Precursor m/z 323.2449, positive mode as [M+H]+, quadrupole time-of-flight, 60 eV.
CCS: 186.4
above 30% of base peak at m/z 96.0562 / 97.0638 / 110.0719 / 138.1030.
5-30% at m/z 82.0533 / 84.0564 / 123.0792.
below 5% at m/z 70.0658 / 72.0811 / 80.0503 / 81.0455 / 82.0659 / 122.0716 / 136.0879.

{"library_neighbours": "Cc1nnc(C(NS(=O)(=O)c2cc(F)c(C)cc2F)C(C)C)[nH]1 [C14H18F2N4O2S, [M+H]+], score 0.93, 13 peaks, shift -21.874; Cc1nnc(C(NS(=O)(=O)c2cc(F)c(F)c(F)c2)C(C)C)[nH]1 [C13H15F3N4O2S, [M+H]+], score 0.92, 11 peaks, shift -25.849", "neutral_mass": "322.2369", "candidate_formulas": "C14H31FN4O3 (-1.2 ppm), C17H30N4O2 (+2.3 ppm), C10H27FN10O (+7.1 ppm); 11 CHNOPSFCl formulas within 10 ppm", "formula": "C17H30N4O2", "groups": "amide", "smiles": "C(C)(OC1CCCCCC1)C(=O)NC(c1nnc(C)[nH]1)C(C)C"}
